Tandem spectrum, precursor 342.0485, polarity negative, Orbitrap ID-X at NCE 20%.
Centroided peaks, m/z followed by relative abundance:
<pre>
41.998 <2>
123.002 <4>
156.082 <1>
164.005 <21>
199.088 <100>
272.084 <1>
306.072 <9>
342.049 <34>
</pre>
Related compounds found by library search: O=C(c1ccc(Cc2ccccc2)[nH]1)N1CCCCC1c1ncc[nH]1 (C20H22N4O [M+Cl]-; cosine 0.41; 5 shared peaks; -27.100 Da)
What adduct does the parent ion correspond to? [M-H]-
Q: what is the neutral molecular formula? C17H14ClN3OS
Suggested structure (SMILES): N(CC(=O)NN=Cc1ccc(Cl)s1)c1cccc2ccccc12
